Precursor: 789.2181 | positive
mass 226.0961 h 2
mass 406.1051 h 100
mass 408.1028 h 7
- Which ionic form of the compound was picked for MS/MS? [2M+Na]+
- Provide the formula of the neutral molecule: C19H18ClN5O2
- Which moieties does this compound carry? aniline nitrogen, urea, benzene ring, aryl chloride
- Proposed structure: O=C1NCCN1Cc1ccccc1NCc1nnc(-c2cccc(Cl)c2)o1
- Which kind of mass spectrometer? Bruker timsTOF Pro 2
- Which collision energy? stepped 20/40/60 eV
- CCS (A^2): 271.1
